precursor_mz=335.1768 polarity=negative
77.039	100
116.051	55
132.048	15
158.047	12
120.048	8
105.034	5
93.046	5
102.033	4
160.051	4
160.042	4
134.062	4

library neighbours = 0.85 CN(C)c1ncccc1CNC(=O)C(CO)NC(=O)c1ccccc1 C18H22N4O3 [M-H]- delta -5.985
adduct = [M-H]-
candidate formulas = C21H24N2O2 (+0.9 ppm), C13H25F5N2O2 (+1.4 ppm), C11H25FN8OS (-4.6 ppm); 32 CHNOPSFCl formulas within 10 ppm
formula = C21H24N2O2
fragments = 158.047 C9H6N2O-; 116.051 C8H6N-; 77.039 C6H5-
smiles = O=C(CNC(=O)c1ccccc1)NC1CCC(c2ccccc2)CC1
instrument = Bruker timsTOF Pro 2
collision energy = 60 eV
ccs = 194.4
